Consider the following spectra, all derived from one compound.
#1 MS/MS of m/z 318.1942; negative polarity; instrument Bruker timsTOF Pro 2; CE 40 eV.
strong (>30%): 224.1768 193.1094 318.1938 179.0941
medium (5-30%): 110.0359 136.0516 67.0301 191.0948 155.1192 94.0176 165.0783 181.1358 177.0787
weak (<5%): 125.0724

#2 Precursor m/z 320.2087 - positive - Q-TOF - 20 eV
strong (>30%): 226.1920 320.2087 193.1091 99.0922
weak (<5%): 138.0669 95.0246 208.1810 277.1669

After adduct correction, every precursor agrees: 319.2015 from 318.1942 as [M-H]-, 319.2014 from 320.2087 as [M+H]+.
- Elemental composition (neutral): C16H25N5O2
- Give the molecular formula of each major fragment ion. from the [M-H]- precursor, 224.1768 C12H22N3O-; 193.1094 C9H13N4O-; 179.0941 C8H11N4O-; 136.0516 C6H6N3O-; 110.0359 C4H4N3O-
- Inferred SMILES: O=C(CN1CCN(C(=O)c2cn[nH]c2)CC1)NC1CCCCC1
